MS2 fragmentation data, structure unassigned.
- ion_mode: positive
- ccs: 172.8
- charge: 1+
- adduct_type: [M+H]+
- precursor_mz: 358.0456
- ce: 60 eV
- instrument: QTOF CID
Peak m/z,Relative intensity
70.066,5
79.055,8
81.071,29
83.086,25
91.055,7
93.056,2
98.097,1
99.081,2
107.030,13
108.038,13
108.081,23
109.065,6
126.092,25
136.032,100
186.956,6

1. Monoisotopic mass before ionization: 357.0376
2. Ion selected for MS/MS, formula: C15H18BrFNO3+
3. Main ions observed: 136.032 C8H5FO+; 126.092 C7H12NO+; 108.081 C7H10N+; 83.086 C6H11+; 81.071 C6H9+
4. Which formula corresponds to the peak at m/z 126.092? C7H12NO+
5. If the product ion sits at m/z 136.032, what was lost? C7H13BrNO2
6. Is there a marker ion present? 91.055 = benzyl/tropylium
7. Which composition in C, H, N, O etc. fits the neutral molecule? C15H17BrFNO3
8. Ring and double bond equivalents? 7
9. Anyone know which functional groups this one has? amide, alcohol, benzene ring, aryl fluoride, aryl bromide
10. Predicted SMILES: O=C(NC1COc2cc(F)c(Br)cc21)C1(O)CCCCC1
